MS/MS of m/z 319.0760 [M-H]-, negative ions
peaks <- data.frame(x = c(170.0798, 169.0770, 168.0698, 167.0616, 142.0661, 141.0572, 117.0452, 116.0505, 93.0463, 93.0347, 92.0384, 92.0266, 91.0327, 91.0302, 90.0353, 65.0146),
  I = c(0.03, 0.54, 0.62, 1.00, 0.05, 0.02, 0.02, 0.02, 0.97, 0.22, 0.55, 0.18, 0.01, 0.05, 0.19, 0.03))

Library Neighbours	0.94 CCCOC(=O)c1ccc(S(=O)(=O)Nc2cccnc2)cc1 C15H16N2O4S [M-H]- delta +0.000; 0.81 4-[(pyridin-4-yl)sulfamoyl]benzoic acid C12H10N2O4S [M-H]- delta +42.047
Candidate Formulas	C15H16N2O4S (+0.6 ppm), C16H17O5P (+6.0 ppm), C15H13FN2O5 (+7.6 ppm); 79 CHNOPSFCl formulas within 10 ppm
Formula	C15H16N2O4S
Fragments	93.0463 C5H5N2-, 93.0347 C6H5O-, 92.0384 C5H4N2-, 92.0266 C6H4O-, 91.0302 C5H3N2-
Smiles	CCCOC(=O)c1ccc(S(=O)(=O)Nc2ccncc2)cc1
Instrument	Bruker timsTOF Pro 2
Collision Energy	60 eV
Ccs	179.2
